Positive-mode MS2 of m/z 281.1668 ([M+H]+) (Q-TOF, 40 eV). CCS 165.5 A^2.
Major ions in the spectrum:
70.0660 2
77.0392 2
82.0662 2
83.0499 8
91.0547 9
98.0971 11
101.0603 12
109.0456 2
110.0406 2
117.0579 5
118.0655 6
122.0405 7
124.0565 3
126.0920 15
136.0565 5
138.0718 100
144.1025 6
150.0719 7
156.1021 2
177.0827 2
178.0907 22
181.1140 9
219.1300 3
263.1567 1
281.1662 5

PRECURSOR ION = C15H22FN2O2+
FORMULA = C15H21FN2O2
SMILES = O=C(O)CCCCN1CCN(c2ccccc2F)CC1
NAME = 5-[4-(2-fluorophenyl)piperazin-1-yl]pentanoic acid
